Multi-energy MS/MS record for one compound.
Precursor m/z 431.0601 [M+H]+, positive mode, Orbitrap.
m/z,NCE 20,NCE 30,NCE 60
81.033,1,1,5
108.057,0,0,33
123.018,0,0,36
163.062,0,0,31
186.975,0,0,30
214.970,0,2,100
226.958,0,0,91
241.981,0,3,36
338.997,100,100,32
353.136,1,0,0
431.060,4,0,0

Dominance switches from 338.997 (C13H12BrN2O4+) to 214.970 (C8H8BrO2+) across the collision energy range.
Q: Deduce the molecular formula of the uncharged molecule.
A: C20H19BrN2O4
Q: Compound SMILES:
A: COc1cc(OC)c(C=NN2C(=O)C3C(C2=O)C2C=CC3C23CC3)cc1Br
